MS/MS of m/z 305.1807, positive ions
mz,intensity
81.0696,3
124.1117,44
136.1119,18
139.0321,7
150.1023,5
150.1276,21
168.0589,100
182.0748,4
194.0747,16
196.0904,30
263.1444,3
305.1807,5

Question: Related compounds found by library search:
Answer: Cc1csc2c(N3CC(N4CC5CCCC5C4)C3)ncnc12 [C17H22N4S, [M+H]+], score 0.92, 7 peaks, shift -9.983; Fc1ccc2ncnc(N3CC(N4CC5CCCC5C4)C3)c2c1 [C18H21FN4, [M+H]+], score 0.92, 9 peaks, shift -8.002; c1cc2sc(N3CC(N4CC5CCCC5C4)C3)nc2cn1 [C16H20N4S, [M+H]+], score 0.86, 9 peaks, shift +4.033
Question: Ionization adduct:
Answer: [M+H]+
Question: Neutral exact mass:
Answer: 304.1722
Question: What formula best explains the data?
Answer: C16H24N4S
Question: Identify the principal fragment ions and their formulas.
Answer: 196.0904 C9H14N3S+, 194.0747 C9H12N3S+, 168.0589 C7H10N3S+, 150.1276 C10H16N+, 150.1023 C8H12N3+, 139.0321 C6H7N2S+, 136.1119 C9H14N+, 124.1117 C8H14N+
Question: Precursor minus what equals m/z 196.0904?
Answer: C7H11N
Question: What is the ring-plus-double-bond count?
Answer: 7
Question: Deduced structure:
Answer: CSc1nc(C)cc(N2CC(N3CC4CCCC4C3)C2)n1
Question: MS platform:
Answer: Orbitrap ID-X
Question: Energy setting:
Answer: NCE 45
